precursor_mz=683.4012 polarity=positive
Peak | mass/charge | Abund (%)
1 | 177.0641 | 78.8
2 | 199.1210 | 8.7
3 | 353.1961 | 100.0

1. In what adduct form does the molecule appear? [2M+Na]+
2. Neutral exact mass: 330.2056
3. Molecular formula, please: C18H26N4O2
4. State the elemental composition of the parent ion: C36H52N8NaO4+
5. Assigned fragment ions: 199.1210 C11H16N2Na+, 177.0641 C7H10N2NaO2+
6. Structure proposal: CC1CN(C)c2ccccc2CN1C(=O)NCCNC(=O)C1CC1
7. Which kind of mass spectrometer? Bruker timsTOF Pro 2
8. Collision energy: 60 eV
9. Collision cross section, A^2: 257.9
